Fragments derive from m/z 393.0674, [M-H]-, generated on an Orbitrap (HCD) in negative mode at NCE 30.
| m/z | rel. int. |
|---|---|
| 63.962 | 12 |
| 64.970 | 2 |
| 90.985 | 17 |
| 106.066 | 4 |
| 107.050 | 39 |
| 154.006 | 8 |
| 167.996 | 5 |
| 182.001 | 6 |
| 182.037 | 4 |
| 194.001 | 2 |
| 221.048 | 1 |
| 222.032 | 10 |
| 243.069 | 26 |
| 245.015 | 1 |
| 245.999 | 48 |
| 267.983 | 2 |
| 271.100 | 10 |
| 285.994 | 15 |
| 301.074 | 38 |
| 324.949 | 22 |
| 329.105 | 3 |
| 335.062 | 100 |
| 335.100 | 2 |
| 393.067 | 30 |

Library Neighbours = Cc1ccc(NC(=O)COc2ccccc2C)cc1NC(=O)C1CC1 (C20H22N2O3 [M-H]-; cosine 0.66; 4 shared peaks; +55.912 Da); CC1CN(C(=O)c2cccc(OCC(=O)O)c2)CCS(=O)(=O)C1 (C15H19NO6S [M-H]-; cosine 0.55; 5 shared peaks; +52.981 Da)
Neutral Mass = 394.0754
Formula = C18H19ClN2O4S
Rdbe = 10
Smiles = Cc1cccc(OCC(=O)Nc2ccc(Cl)c(N3CCCS3(=O)=O)c2)c1
